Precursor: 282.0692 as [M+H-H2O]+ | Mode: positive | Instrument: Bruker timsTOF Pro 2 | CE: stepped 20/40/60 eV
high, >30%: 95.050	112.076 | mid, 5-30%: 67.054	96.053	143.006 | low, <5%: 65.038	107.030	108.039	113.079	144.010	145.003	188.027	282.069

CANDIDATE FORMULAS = C14H15ClFNO3 (+0.1 ppm), C10H16F3N3S2 (-4.3 ppm), C9H18ClN3O4S (+6.1 ppm); 48 CHNOPSFCl formulas within 10 ppm
FORMULA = C14H15ClFNO3
FRAGMENTS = 143.006 C7H5ClF+; 112.076 C6H10NO+; 95.050 C6H7O+; 67.054 C5H7+; 65.038 C5H5+
RDBE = 7
SMILES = O=C(Cc1ccc(F)cc1Cl)NC1CCCC1C(=O)O
